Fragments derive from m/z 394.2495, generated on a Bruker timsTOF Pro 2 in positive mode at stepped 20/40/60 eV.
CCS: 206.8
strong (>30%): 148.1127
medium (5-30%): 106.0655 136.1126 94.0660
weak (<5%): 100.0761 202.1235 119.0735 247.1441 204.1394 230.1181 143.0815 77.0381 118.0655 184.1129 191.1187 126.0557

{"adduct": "[M+H]+", "neutral_mass": "393.2416", "precursor_ion": "C24H32N3O2+", "formula": "C24H31N3O2", "groups": "aniline nitrogen, urea, benzene ring, piperidine", "smiles": "CCCNc1ccc(CNC(=O)N2CCCC3OC(c4ccccc4)CC32)cc1"}
